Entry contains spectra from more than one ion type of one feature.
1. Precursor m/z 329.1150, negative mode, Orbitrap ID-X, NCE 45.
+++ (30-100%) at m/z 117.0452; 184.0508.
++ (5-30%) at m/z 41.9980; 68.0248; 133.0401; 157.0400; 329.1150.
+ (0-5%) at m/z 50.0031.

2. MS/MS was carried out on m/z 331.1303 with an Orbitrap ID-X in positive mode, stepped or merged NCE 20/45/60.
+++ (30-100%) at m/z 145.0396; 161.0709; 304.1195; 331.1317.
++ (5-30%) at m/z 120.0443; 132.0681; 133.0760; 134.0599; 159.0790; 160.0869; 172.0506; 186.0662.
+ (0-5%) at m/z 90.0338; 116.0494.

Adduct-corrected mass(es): 330.1223 from 329.1150 as [M-H]-; 330.1230 from 331.1303 as [M+H]+.
Formula	C18H14N6O
Fragments	from the [M+H]+ precursor, 186.0662 C10H8N3O+; 172.0506 C9H6N3O+; 160.0869 C9H10N3+; 159.0790 C9H9N3+; 120.0443 C7H6NO+
Smiles	c1(NC(=O)c2ccc(-n3cnnc3)cc2)ccc(-n2ccnc2)cc1
